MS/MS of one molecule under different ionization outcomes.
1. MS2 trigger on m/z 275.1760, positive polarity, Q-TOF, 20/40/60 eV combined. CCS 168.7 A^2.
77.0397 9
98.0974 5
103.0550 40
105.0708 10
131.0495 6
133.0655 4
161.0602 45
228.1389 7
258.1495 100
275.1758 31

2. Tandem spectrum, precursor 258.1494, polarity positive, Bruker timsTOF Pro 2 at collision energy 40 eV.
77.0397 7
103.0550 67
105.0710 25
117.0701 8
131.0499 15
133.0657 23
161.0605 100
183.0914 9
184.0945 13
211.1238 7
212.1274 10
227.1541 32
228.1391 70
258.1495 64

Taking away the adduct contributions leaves 274.1687 from 275.1760 as [M+H]+; 274.1687 from 258.1494 as [M+H-NH3]+.
Question: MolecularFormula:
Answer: C16H22N2O2
Question: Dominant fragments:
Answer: from the [M+H]+ precursor, 258.1495 C16H20NO2+; 161.0602 C10H9O2+; 105.0708 C8H9+; 103.0550 C8H7+; 77.0397 C6H5+
Question: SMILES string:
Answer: NCC1CCCCN1C(=O)c1cccc2c1CCOC2
